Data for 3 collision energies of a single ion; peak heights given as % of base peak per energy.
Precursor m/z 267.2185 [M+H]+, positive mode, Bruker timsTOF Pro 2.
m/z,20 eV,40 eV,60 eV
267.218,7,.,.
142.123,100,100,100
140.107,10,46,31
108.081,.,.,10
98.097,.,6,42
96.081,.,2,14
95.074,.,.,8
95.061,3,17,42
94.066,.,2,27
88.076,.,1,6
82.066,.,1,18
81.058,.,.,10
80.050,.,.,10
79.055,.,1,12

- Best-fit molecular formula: C14H26N4O
- Any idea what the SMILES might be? CN(Cc1nccn1C)CC1CCN(CCO)CC1
